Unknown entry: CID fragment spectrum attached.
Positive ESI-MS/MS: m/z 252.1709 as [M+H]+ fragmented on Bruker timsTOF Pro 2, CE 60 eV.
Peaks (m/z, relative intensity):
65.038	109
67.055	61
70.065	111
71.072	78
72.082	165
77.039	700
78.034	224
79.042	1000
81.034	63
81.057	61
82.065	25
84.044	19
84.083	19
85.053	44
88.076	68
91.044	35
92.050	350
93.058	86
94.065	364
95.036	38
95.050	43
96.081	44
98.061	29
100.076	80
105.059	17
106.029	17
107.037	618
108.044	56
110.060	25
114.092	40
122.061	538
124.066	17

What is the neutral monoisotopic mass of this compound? 251.1634. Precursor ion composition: C13H22N3O2+. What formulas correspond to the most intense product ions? 122.061 C7H8NO+; 107.037 C6H5NO+; 94.065 C6H8N+; 92.050 C6H6N+; 79.042 C5H5N+; 78.034 C5H4N+; 77.039 C6H5+; 72.082 C4H10N+. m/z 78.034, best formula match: C5H4N+. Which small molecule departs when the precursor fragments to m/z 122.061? C6H14N2O. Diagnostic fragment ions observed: 100.076 = methylene-morpholinium. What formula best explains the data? C13H21N3O2. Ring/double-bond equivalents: 5. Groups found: methoxy, secondary amine, tertiary amine, pyridine, morpholine. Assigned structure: COc1cccc(CNCC2CN(C)CCO2)n1.
